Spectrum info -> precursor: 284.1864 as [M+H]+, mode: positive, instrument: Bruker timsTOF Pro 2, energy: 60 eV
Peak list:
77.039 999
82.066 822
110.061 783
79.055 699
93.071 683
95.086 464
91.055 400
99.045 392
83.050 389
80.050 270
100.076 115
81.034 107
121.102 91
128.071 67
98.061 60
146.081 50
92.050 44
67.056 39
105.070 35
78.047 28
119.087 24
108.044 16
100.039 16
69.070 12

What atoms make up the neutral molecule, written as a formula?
C15H25NO4
Molecular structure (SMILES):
O=C(CCCC1CCCC1)N1CCC(O)(C(=O)O)CC1
